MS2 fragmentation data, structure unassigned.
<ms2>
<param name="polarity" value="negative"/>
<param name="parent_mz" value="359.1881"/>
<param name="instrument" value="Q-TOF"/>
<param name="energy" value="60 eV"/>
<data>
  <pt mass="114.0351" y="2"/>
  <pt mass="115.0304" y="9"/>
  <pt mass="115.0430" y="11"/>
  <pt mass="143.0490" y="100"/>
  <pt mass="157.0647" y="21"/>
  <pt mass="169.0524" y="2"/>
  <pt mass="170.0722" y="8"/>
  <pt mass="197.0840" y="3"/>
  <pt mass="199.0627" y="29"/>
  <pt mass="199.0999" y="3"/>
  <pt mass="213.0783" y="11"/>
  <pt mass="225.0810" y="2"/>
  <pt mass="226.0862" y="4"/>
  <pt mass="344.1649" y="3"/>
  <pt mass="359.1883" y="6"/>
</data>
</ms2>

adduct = [M-H]-
formula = C22H24N4O
smiles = CCc1ccc(C2CCN(C(=O)c3ccc(-c4ncn[nH]4)cc3)CC2)cc1
